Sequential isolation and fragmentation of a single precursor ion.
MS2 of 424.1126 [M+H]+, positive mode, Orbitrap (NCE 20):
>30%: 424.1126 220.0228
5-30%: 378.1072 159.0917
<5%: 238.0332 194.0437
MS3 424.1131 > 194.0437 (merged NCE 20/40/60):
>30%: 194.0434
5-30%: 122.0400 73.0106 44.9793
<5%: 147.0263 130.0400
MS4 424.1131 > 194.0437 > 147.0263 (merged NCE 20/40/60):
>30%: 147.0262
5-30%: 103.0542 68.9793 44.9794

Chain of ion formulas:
C22H19FN3O3S+ -(C12H10N2O3)-> C10H9FNS+ -(CH2FN)-> C9H7S+
{"formula": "C22H18FN3O3S", "smiles": "c1ccc(F)c(-c2nc(C)c(C(=O)NC(Cc3c[nH]c4ccccc34)C(=O)O)s2)c1"}
